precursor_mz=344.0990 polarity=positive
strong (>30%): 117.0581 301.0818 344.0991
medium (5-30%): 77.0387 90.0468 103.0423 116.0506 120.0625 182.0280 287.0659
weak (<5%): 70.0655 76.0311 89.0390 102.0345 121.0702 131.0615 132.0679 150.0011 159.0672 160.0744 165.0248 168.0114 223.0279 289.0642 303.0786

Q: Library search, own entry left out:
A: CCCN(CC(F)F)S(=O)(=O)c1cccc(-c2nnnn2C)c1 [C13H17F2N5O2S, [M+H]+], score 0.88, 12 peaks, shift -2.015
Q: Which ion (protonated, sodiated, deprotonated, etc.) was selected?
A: [M+H]+
Q: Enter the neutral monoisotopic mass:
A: 343.0915
Q: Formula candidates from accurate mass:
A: C13H15F2N5O2S (+0.8 ppm), C8H18F4N3O5P (-0.9 ppm), C21H11F2N3 (-1.1 ppm), C11H20F2N3O3PS (-4.0 ppm); 83 CHNOPSFCl formulas within 10 ppm
Q: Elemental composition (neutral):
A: C13H15F2N5O2S
Q: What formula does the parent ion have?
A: C13H16F2N5O2S+
Q: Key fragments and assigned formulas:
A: 303.0786 C13H13N5O2S+; 120.0625 C5H8F2N+; 77.0387 C6H5+
Q: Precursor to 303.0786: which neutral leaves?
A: F2H3
Q: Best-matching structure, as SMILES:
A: C1CC1N(CC(F)F)S(=O)(=O)c1cccc(-c2nnnn2C)c1
Q: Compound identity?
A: N-cyclopropyl-N-(2,2-difluoroethyl)-3-(1-methyl-1H-1,2,3,4-tetrazol-5-yl)benzene-1-sulfonamide
Q: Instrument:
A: Bruker timsTOF Pro 2
Q: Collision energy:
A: 20/40/60 eV combined
Q: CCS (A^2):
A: 172.9
